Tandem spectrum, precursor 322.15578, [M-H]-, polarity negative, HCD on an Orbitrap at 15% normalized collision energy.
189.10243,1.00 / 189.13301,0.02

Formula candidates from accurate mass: C19H21N3O2 (-1.0 ppm), C11H25N5O4S (+1.0 ppm), C11H23ClFN7O (-1.9 ppm); 14 CHNOPSFCl formulas within 5 ppm. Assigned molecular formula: C19H21N3O2. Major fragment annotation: 189.10243 C11H13N2O-. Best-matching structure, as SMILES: c12ccccc1CC(C(=O)NCC)N2C(=O)NCc1ccccc1.
